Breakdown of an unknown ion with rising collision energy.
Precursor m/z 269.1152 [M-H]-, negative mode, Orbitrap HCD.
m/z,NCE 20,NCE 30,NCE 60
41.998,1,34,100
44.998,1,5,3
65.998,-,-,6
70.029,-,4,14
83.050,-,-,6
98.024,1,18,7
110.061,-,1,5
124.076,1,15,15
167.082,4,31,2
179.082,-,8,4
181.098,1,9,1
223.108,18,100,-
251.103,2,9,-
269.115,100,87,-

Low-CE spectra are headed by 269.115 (C12H17N2O5-); high-CE spectra are headed by 41.998 (CNO-).
{"formula": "C12H18N2O5", "smiles": "Cc1noc(C(C)C)c1C(=O)NCC(C)(O)C(=O)O"}
